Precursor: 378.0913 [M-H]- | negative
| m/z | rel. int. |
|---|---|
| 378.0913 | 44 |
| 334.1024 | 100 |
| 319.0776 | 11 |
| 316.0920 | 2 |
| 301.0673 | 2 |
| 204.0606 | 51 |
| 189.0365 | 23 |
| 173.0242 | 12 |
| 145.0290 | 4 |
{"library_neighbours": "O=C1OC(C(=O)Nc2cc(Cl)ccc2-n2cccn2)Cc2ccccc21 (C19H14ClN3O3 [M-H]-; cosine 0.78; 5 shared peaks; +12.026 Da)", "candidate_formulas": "C12H27ClNO6PS (+0.1 ppm), C20H17N3O3S (-1.3 ppm), C13H11F6N7 (+1.5 ppm), C13H25F3NO2PS2 (-8.1 ppm); 139 CHNOPSFCl formulas within 10 ppm", "formula": "C20H17N3O3S", "smiles": "N(C(=O)C1Cc2ccccc2C(=O)O1)c1c(SC)cnn1-c1ccccc1", "instrument": "Bruker timsTOF Pro 2", "collision_energy": "20 eV", "ccs": "259.1"}
